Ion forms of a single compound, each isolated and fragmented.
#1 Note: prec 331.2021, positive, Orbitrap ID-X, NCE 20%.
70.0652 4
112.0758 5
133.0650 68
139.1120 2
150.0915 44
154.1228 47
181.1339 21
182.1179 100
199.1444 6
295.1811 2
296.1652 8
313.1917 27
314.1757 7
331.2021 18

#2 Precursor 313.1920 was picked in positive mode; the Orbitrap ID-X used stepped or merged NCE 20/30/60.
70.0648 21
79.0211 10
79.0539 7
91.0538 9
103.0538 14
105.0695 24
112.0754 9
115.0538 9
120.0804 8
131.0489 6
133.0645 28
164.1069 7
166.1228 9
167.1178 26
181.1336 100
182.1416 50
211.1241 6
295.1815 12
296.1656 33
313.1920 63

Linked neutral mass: 330.1948 from 331.2021 as [M+H]+, 330.1953 from 313.1920 as [M+H-H2O]+
Question: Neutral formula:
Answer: C19H26N2O3
Question: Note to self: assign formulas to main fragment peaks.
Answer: from the [M+H-H2O]+ precursor, 296.1656 C19H22NO2+; 182.1416 C10H18N2O+; 181.1336 C10H17N2O+; 167.1178 C9H15N2O+; 133.0645 C9H9O+
Question: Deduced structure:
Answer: CC1(C)C2OCCCC2C1(N)C(=O)NC1c2ccccc2CC1O
